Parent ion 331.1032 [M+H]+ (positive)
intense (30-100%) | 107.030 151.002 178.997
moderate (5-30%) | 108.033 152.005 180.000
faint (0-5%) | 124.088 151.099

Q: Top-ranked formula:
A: C16H15FN4OS
Q: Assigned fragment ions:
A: 178.997 C9H4FOS+, 151.002 C8H4FS+
Q: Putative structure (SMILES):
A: CCc1nnc2n1CCN(C(=O)c1cc3cc(F)ccc3s1)C2
Q: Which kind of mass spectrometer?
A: Bruker timsTOF Pro 2
Q: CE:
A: 60 eV
Q: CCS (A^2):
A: 181.0
